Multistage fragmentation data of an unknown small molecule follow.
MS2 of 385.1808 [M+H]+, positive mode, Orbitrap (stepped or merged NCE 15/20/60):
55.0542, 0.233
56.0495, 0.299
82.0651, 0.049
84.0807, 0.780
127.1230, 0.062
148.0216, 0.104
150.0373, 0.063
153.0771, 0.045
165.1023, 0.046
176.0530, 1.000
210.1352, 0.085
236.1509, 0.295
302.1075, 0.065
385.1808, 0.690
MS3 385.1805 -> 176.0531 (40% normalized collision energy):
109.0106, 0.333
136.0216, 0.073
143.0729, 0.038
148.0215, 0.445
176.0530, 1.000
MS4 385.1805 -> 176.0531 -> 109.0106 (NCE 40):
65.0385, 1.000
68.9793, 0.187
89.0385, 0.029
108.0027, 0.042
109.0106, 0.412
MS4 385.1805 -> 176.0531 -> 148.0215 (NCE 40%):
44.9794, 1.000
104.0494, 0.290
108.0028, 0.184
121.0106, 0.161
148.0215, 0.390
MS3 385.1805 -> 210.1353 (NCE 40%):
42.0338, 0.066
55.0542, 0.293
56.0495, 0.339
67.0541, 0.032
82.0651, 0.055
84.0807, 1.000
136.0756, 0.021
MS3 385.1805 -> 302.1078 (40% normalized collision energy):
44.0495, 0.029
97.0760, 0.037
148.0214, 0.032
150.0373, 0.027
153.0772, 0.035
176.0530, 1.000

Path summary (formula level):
C19H25N6OS+ -(C9H15N5O)-> C10H10NS+ -(C2H4)-> C8H6NS+
C19H25N6OS+ -(C10H9NS)-> C9H16N5O+
C19H25N6OS+ -(C5H9N)-> C14H16N5OS+
- Elemental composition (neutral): C19H24N6OS
- Structure, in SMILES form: Cc1c(C(=O)NC(C)Cc2nc3ccccc3s2)nnn1C1CCNCC1
